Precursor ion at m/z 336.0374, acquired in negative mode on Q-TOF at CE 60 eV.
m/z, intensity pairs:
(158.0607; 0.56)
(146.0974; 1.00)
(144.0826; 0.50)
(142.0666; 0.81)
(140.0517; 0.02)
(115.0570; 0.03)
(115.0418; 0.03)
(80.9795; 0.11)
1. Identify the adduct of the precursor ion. [M-H]-
2. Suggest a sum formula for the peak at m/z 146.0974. C10H12N-
3. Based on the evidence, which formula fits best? C15H15NO4S2
4. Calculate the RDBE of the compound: 9
5. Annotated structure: Cc1ccc2c(c1)CCCN2S(=O)(=O)c1cc(C(=O)O)cs1
